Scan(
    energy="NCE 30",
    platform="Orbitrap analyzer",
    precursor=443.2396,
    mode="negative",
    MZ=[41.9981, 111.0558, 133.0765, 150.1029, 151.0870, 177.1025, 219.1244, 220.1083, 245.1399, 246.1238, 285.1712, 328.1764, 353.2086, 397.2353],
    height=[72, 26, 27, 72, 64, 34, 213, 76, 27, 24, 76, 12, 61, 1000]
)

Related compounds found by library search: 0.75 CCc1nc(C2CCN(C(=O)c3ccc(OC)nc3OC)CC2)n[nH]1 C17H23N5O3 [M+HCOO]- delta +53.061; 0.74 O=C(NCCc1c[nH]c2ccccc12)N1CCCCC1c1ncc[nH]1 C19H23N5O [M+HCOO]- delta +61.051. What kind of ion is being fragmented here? [M+HCOO]-. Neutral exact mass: 398.2430. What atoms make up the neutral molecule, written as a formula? C21H30N6O2. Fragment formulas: 397.2353 C21H29N6O2-, 353.2086 C19H25N6O-, 220.1083 C11H14N3O2-, 219.1244 C11H15N4O-, 177.1025 C10H13N2O-, 151.0870 C8H11N2O-, 150.1029 C8H12N3-, 41.9981 CNO-. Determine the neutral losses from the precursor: CH2O2 (formic acid from the adduct) to 397.2353. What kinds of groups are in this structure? amide; piperazine; pyrazole; pyrimidine. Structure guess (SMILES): Cc1cc(N2CCN(C(=O)c3n[nH]c4c3CC(C)OC4C)CC2)nc(C(C)C)n1.
